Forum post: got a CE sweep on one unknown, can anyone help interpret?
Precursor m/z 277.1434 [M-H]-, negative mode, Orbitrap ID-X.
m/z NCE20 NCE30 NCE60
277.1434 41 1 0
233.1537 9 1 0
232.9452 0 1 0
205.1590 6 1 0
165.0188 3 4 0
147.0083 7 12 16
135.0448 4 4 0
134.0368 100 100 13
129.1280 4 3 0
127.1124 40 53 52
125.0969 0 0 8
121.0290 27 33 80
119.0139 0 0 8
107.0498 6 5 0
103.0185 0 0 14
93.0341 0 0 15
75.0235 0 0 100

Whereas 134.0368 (C8H6O2-) is the most intense fragment under gentle conditions, 75.0235 (C6H3-) prevails under harsh ones.
{"fragments": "147.0083 C8H3O3-; 134.0368 C8H6O2-; 127.1124 C8H15O-; 121.0290 C7H5O2-; 103.0185 C7H3O-; 93.0341 C6H5O-; 75.0235 C6H3-", "formula": "C16H22O4", "class": "Benzenoids > Benzene and substituted derivatives > Benzoic acids and derivatives", "smiles": "C(CCC)C(CC)COC(=O)c1ccccc1C(=O)O", "name": "2-[(2~{S})-2-ethylhexoxy]carbonylbenzoic acid", "reported_from": "Eichhornia crassipes, Artemisia baldshuanica"}
